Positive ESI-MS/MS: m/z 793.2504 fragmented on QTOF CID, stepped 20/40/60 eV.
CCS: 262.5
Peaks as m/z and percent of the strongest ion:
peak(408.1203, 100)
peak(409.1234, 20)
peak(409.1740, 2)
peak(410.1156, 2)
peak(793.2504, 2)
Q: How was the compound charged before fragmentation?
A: [2M+Na]+
Q: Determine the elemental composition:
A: C19H20ClN5O2
